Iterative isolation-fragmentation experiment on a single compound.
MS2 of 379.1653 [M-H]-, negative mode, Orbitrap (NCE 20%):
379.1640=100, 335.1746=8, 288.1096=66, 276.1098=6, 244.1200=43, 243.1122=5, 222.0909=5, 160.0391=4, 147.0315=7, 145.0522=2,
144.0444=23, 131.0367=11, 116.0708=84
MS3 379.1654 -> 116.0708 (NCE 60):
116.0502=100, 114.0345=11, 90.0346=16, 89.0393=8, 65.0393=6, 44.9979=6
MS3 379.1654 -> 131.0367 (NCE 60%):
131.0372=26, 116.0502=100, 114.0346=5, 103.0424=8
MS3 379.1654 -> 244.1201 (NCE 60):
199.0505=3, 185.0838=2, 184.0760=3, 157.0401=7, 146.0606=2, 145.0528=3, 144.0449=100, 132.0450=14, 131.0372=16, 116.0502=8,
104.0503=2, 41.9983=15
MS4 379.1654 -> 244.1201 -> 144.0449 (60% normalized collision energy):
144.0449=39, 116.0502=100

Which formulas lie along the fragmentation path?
C22H23N2O4- -(C17H13NO2)-> C5H10NO2-
C22H23N2O4- -(C14H18NO3)-> C8H5NO-
C22H23N2O4- -(C8H7O2)-> C14H16N2O2- -(C5H10NO)-> C9H6NO-
FORMULA: C22H24N2O4
SMILES: CC(C)C(NC(=O)Cn1ccc2cc(OCc3ccccc3)ccc21)C(=O)O
